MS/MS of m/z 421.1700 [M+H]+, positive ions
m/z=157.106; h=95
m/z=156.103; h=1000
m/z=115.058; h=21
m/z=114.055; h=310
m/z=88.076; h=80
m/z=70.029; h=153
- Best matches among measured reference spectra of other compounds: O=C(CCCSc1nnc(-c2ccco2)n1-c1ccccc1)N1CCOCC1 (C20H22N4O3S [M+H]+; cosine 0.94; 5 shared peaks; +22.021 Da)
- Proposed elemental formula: C23H24N4O2S
- Peak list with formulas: 156.103 C8H14NO2+; 114.055 C5H8NO2+; 88.076 C4H10NO+; 70.029 C3H4NO+
- Which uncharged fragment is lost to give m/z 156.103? C15H11N3S
- Any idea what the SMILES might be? O=C(CCCSc1nnc(-c2ccccc2)c(-c2ccccc2)n1)N1CCOCC1
- Instrument: Bruker timsTOF Pro 2
- CE: 60 eV
- CCS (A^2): 207.7
